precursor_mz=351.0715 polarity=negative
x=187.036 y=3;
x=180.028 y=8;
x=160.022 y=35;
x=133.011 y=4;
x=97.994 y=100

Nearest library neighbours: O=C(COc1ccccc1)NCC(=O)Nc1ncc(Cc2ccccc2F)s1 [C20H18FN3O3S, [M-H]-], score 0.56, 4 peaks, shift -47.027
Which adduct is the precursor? [M-H]-
Exact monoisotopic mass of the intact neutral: 352.0794
Give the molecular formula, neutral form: C18H13FN4OS
Report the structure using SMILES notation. O=C(N=c1sccn1Cc1ccccc1F)c1c[nH]c2ncccc12
Instrument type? Bruker timsTOF Pro 2
Which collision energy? 40 eV
Collision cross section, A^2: 184.2
